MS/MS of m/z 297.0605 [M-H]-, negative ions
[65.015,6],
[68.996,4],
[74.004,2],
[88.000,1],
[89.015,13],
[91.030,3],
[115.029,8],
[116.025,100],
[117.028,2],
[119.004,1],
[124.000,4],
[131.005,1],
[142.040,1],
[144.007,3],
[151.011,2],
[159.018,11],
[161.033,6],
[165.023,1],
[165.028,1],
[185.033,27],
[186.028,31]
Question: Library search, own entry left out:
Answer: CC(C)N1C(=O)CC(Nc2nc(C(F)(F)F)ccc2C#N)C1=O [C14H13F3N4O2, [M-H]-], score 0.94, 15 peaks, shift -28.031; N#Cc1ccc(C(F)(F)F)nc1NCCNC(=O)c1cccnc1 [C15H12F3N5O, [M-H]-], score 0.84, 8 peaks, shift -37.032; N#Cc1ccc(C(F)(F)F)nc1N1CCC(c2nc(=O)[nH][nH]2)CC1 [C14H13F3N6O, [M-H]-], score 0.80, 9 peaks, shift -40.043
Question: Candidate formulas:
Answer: C12H9F3N4O2 (+0.1 ppm), C9H19ClN4OS2 (-3.7 ppm), C11H13F3O6 (+4.5 ppm), C12H21Cl2O2P (+7.2 ppm); 56 CHNOPSFCl formulas within 10 ppm
Question: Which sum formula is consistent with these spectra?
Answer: C12H9F3N4O2
Question: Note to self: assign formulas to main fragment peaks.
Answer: 186.028 C7H3F3N3-; 185.033 C8H4F3N2-; 161.033 C6H4F3N2-; 159.018 C6H2F3N2-; 116.025 C6H2N3-; 115.029 C7H3N2-; 68.996 CF3-; 65.015 C3HN2-
Question: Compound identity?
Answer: 2-[(1-methyl-2,5-dioxopyrrolidin-3-yl)amino]-6-(trifluoromethyl)pyridine-3-carbonitrile
Question: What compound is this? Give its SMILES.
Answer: n1c(C(F)(F)F)ccc(C#N)c1NC1CC(=O)N(C)C1=O
Question: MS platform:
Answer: Bruker timsTOF Pro 2
Question: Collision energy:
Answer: 60 eV
Question: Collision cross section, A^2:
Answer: 159.6
